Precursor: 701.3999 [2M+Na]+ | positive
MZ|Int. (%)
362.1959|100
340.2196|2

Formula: C19H25N5O
Fragments: 362.1959 C19H25N5NaO+
Instrument: Bruker timsTOF Pro 2
Collision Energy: 20 eV
Ccs: 253.6
